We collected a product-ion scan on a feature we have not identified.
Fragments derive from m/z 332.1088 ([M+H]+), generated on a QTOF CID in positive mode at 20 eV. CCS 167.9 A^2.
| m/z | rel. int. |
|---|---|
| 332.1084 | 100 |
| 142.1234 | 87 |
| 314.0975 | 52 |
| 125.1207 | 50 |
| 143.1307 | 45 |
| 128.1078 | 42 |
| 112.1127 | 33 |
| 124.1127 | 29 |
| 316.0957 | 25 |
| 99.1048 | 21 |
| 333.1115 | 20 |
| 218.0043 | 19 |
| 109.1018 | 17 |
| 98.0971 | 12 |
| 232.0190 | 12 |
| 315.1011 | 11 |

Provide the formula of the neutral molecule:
C15H22ClNO3S
Structure, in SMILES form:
O=S(=O)(c1c(C)cccc1Cl)N1CCCC(CCO)CC1
